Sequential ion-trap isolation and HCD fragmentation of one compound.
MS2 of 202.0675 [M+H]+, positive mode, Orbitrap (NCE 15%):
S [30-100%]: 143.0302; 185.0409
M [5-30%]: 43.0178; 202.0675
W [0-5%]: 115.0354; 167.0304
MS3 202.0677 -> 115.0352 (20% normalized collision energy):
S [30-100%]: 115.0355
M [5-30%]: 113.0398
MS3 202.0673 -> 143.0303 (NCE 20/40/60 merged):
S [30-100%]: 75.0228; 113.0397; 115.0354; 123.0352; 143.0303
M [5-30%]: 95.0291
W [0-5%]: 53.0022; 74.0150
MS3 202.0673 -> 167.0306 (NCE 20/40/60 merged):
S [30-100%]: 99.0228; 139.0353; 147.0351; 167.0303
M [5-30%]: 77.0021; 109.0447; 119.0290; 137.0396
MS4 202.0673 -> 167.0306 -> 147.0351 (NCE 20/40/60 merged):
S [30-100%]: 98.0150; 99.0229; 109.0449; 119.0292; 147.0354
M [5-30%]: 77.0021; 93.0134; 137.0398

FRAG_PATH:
C9H10F2NO2+ -(C3H5NO2)-> C6H5F2+
C9H10F2NO2+ -(C2H5NO)-> C7H5F2O+
C9H10F2NO2+ -(H5NO)-> C9H5F2O+
What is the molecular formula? C9H9F2NO2
Annotation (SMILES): NC(CC(=O)O)c1ccc(F)cc1F
